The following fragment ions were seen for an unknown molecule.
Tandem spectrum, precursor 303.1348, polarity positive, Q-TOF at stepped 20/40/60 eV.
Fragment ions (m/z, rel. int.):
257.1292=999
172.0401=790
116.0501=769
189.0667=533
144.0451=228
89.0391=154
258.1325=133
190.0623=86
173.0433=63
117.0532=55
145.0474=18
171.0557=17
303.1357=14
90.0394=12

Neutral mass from [M+H]+: 303.1348 - 1.0073 = 302.1275 Da.
Searched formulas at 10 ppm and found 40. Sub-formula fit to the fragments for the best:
C16H18N2O4 +2.9 ppm, 90%
C10H19N6O3P +6.3 ppm, 53%
C9H15FN8O3 +8.0 ppm, 63%
C11H16F2N6O2 -9.1 ppm, 50%
Preferred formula C16H18N2O4 -- +2.9 ppm, RDBE 9, strongest fragment support.
Fragment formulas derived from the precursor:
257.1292 C15H17N2O2+, loss of formic acid (or H2O + CO) (CH2O2)
189.0667 C10H9N2O2+, loss of C6H10O2
172.0401 C10H6NO2+, loss of C6H13NO2
144.0451 C9H6NO+, loss of C7H13NO3
116.0501 C8H6N+, loss of C8H13NO4
Matched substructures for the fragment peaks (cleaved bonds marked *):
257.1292 *C(NC(=O)c1coc(-c2ccccc2)n1)C(C)(C)C
189.0667 *NC(=O)c1coc(-c2ccccc2)n1
172.0401 *C(=O)c1coc(-c2ccccc2)n1
144.0451 *c1coc(-c2ccccc2)n1
Assigned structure CC(C)(C)C(NC(=O)c1coc(-c2ccccc2)n1)C(=O)O; molecular formula C16H18N2O4.
